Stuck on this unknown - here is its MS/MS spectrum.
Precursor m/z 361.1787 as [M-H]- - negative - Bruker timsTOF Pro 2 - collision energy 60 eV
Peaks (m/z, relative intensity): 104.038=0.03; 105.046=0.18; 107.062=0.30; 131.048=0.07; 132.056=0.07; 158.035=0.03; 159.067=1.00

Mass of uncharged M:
362.1855
Deduce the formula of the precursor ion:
C20H21N6O-
Which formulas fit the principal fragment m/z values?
159.067 C8H7N4-, 107.062 C6H7N2-, 105.046 C6H5N2-
Looking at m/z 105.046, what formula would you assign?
C6H5N2-
How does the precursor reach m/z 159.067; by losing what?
C12H14N2O
Neutral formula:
C20H22N6O
Degree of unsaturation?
13
Functional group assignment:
amide; aniline nitrogen; benzene ring; pyridine; piperidine
SMILES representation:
n1(-c2ccc(NC(=O)C3CCN(c4ccc(C)cn4)CC3)cc2)nccn1
